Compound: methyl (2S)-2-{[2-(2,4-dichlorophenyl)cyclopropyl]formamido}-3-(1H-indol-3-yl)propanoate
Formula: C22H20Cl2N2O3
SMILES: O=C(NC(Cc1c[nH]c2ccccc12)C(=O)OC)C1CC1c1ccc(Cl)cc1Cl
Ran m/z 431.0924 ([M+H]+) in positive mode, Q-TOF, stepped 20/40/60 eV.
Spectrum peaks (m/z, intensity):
 mass/charge     Relative
=========================
     115.055           14
     130.066           14
     132.081           11
     159.092           36
     160.076           24
     178.019          100
     202.087           33
     212.987           13
     219.114           19
     371.072           35
